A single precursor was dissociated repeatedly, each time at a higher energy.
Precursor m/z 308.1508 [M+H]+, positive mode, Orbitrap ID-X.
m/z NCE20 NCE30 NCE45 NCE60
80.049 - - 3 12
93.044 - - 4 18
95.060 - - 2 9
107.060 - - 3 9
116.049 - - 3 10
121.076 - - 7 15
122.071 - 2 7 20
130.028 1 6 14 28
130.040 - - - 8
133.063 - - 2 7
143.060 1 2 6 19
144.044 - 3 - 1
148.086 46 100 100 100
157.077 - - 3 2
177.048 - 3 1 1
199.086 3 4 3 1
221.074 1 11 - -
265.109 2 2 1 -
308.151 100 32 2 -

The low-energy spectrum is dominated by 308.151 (C17H18N5O+), the high-energy spectrum by 148.086 (C8H10N3+).
Q: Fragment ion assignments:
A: 148.086 C8H10N3+, 143.060 C9H7N2+, 130.028 C8H4NO+, 122.071 C6H8N3+, 121.076 C7H9N2+, 93.044 C5H5N2+, 80.049 C5H6N+
Q: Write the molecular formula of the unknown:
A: C17H17N5O
Q: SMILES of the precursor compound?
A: Cc1ccc(N2CC(N(C)C(=O)c3ccc(C#N)cc3)C2)nn1
